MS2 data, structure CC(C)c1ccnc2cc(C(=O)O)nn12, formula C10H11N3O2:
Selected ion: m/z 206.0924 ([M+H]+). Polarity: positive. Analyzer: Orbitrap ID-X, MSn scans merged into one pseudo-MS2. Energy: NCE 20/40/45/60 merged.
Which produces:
(206.0928,100%) [C10H12N3O2+]
(160.0868,25%) [C9H10N3+]
(145.0634,19%) [C8H7N3+]
(117.0572,11%)
(146.0712,9%) [C8H8N3+]
(94.0650,8%)
(79.0541,6%)
(132.0806,6%)
(89.0385,6%)
(67.0541,5%)
(133.0759,4%)
(53.0385,4%)
(188.0822,4%) [C10H10N3O+]
(144.0556,4%) [C8H6N3+]
(118.0524,4%)
(90.0464,4%)
